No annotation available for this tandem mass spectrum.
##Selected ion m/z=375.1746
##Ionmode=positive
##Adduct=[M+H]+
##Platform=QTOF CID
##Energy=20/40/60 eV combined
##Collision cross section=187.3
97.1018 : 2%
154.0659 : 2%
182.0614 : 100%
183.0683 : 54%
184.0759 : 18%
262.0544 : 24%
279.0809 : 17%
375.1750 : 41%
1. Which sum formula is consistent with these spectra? C20H26N2O3S
2. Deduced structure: CC(NCc1cccnc1Oc1cccc(S(C)(=O)=O)c1)C1CCCC1
3. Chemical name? (1-cyclopentylethyl)({[2-(3-methanesulfonylphenoxy)pyridin-3-yl]methyl})amine
